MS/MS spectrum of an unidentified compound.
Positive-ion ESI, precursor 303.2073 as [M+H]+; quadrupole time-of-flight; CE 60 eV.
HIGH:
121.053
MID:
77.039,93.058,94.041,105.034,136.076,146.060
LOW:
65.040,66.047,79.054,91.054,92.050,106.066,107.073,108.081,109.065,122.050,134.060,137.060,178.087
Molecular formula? C18H26N2O2
Tentative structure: C1CCCC12CCC2NCc1ccc(OC)c(NC(C)=O)c1
